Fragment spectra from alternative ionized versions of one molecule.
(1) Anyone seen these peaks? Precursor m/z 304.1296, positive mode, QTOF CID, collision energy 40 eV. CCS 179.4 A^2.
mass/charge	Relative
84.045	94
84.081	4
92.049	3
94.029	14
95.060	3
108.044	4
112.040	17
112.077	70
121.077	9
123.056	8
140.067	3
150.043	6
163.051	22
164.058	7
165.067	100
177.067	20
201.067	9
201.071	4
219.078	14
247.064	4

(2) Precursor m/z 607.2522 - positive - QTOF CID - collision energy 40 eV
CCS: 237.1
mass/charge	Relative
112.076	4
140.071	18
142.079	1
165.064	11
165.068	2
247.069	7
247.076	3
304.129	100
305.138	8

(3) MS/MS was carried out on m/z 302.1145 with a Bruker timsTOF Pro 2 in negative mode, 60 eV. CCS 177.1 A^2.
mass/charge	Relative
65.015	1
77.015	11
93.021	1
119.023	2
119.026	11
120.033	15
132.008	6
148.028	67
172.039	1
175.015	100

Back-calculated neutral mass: 303.1223 from 304.1296 as [M+H]+, 303.1225 from 607.2522 as [2M+H]+, 303.1218 from 302.1145 as [M-H]-.
Molecular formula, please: C15H17N3O4
Key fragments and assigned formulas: from the [2M+H]+ precursor, 304.129 C15H18N3O4+, 165.064 C8H9N2O2+, 140.071 C7H10NO2+, 112.076 C6H10NO+
Any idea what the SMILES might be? CCN1CC(C(=O)Nc2ccc3c(c2)oc(=O)n3C)CC1=O
